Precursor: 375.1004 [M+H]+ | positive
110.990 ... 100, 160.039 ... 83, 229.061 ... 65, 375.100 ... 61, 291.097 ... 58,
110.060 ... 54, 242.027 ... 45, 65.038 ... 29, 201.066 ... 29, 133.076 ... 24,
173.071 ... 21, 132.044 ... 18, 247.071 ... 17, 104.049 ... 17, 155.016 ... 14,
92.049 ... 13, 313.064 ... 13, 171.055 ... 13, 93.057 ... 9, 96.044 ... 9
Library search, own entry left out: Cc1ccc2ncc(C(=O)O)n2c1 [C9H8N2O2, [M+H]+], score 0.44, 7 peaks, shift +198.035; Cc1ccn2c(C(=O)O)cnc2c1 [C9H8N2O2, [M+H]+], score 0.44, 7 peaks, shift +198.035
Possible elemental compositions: C13H16ClF5N4O (-0.4 ppm), C18H18N2O5S (-1.4 ppm), C15H20Cl2F4N2 (-2.3 ppm), C14H12ClFN10 (+3.3 ppm); 75 CHNOPSFCl formulas within 5 ppm
Anyone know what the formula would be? C18H18N2O5S
Formula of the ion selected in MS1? C18H19N2O5S+
Top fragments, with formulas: 291.097 C14H15N2O5+, 242.027 C13H8NO2S+, 229.061 C12H9N2O3+, 201.066 C11H9N2O2+, 160.039 C9H6NO2+, 133.076 C8H9N2+, 110.990 C5H3OS+, 110.060 C6H8NO+
Compound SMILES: O=C(C1=C(O)C(=O)N(CCOCCO)C1c1ccccn1)c1cccs1
Instrument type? Orbitrap ID-X, MSn scans merged into one pseudo-MS2
Energy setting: stepped or merged NCE 20/30/40/60
